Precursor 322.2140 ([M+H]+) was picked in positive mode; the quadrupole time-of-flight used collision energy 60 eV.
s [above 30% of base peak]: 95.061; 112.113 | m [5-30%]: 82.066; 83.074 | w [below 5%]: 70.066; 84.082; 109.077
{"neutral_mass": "321.2052", "formula": "C17H27N3O3", "fragments": "112.113 C7H14N+; 95.061 C5H7N2+; 83.074 C5H9N+", "rdbe": "6", "smiles": "CCCC1(C(=O)OCC)CCCN1C(=O)CCc1cnn(C)c1", "name": "ethyl 1-[3-(1-methyl-1H-pyrazol-4-yl)propanoyl]-2-propylpyrrolidine-2-carboxylate"}
